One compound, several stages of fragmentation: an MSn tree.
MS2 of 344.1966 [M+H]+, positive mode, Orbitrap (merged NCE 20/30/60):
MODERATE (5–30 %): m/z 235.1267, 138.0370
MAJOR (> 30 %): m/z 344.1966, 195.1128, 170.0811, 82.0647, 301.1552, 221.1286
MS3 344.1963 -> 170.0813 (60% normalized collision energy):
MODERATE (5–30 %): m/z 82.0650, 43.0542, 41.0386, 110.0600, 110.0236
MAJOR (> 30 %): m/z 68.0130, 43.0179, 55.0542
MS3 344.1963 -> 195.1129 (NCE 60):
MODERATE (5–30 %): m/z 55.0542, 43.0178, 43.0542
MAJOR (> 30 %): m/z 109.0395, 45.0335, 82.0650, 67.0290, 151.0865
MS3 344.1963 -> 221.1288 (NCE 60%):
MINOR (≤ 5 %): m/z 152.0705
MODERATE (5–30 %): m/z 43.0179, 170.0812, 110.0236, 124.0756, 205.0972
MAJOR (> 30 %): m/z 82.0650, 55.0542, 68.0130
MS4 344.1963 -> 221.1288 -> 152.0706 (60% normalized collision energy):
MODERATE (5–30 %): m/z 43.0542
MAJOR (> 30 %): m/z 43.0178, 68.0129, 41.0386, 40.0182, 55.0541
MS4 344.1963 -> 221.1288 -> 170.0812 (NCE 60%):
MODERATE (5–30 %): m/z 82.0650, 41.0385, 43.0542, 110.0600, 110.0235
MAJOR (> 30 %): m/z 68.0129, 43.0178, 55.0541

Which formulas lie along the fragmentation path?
C19H26N3O3+ -(C9H11NO)-> C10H15N2O2+
C19H26N3O3+ -(C7H9NO)-> C12H17N2O2+ -(C4H7N)-> C8H10NO2+
Formula	C19H25N3O3
Name	1-(2-METHOXYPHENYL)-4-[5-METHYL-2-(PROPAN-2-YL)-1,3-OXAZOLE-4-CARBONYL]PIPERAZINE
Smiles	c1ccc(OC)c(N2CCN(C(=O)c3nc(C(C)C)oc3C)CC2)c1
